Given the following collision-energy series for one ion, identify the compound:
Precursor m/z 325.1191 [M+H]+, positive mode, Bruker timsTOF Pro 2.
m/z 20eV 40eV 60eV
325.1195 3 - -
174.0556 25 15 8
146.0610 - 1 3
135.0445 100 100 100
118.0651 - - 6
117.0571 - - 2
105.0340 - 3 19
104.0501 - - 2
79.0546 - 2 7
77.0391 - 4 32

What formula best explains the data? C18H16N2O4
Structure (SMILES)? O=C1CCc2cc(C(=O)NCc3ccc4c(c3)OCO4)ccc2N1
